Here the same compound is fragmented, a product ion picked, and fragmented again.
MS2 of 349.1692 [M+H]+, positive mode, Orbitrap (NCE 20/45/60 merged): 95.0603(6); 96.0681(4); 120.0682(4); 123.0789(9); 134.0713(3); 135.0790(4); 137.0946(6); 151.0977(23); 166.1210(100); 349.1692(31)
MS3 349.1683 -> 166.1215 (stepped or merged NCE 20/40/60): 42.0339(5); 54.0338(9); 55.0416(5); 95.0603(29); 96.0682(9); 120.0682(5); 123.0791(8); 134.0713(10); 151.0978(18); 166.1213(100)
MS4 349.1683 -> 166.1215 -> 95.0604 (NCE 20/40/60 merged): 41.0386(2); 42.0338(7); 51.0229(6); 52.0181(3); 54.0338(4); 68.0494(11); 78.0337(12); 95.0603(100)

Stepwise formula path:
C17H25N4O2S+ -(C9H11O2S)-> C8H14N4+
From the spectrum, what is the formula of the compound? C17H24N4O2S. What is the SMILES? Cc1cc(C)c(S(=O)(=O)Nc2c(C)nc(N(C)C)nc2C)cc1C.
